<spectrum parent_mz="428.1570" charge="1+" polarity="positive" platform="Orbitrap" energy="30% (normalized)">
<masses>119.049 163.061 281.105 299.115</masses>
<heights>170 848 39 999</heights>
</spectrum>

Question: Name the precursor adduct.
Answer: [M+H]+
Question: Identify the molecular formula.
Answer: C20H21N5O6
Question: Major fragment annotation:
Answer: 163.061 C7H7N4O+; 119.049 C8H7O+
Question: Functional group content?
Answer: carboxylic acid, amide, benzene ring, pyrimidine
Question: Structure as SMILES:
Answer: Nc1nc(=O)c2c(CCc3ccc(C(=O)NC(CCC(=O)O)C(=O)O)cc3)c[nH]c2[nH]1
